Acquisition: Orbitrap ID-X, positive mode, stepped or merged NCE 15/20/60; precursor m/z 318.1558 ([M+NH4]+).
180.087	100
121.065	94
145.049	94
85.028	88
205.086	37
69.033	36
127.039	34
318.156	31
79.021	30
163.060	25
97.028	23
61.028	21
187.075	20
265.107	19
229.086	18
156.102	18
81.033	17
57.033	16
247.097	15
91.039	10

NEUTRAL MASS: 300.1209
FORMULA: C14H20O7
RDBE: 5
CLASS: Carbohydrates and carbohydrate conjugates
GROUPS: alcohol, glycoside, benzene ring
SMILES: OCCc1ccc(OC2OC(CO)C(O)C(O)C2O)cc1
NAME: Icariside D2
REPORTED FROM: Rhodiola crenulata
